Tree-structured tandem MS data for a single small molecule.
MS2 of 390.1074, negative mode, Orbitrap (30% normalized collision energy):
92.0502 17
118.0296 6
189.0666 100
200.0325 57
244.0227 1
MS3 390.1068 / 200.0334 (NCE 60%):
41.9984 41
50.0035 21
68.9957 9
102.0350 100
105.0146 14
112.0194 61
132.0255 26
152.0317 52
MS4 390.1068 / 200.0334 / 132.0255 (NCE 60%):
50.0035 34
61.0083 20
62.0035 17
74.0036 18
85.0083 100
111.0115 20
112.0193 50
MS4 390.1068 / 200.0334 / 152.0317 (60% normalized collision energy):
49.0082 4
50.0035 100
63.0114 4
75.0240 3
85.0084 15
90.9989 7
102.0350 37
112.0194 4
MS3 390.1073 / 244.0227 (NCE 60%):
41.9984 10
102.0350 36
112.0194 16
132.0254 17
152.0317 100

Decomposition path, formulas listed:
C19H15F3N3O3-, minus C10H10N2O2 gives C9H5F3NO-, minus CHFO gives C8H4F2N-
Note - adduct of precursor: [M-H]-
What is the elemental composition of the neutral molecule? C19H16F3N3O3
Structural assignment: CCNC(=O)c1ccc(NC(=O)c2cc3c(C(F)(F)F)cc(C)nc3o2)cc1
